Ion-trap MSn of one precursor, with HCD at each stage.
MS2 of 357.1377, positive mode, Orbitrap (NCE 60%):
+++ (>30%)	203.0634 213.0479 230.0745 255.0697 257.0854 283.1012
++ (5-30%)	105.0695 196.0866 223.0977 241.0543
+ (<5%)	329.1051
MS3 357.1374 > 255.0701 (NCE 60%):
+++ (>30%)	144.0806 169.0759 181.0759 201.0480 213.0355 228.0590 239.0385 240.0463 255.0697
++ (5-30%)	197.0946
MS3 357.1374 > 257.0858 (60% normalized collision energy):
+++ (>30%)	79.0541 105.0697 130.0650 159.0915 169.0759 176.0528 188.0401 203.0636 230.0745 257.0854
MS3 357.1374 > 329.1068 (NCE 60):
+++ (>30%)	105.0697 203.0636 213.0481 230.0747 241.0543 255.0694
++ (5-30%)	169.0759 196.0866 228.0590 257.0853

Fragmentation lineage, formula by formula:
C18H21N4O2S+ -(C5H10O2)-> C13H11N4S+
C18H21N4O2S+ -(C5H8O2)-> C13H13N4S+
C18H21N4O2S+ -(C2H4)-> C16H17N4O2S+
Adduct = [M+H]+
Formula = C18H20N4O2S
Smiles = CCOC(=O)C(C)Sc1ncnc2c1cnn2-c1ccc(C)cc1C
